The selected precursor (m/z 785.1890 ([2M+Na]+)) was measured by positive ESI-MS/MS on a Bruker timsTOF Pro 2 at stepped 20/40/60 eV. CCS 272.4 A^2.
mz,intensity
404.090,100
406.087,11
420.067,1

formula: C16H19N3O6S
